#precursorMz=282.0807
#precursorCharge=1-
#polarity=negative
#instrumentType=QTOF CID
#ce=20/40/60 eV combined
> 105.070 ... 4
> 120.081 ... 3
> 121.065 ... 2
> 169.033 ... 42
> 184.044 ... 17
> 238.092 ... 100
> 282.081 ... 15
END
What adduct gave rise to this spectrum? [M-H]-
Which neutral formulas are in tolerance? C11H11F2N5O2 (-0.4 ppm), C13H17NO4S (+0.5 ppm), C10H15F2NO6 (+4.4 ppm), C12H20Cl2FNO (-9.3 ppm); 28 CHNOPSFCl formulas within 10 ppm
Q: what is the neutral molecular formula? C13H17NO4S
What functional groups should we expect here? carboxylic acid, sulfonamide, benzene ring, pyrrolidine
Identify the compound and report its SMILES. C1CC(C(=O)O)CN1S(=O)(=O)c1cccc(CC)c1
Record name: 1-(3-ethylbenzenesulfonyl)pyrrolidine-3-carboxylic acid
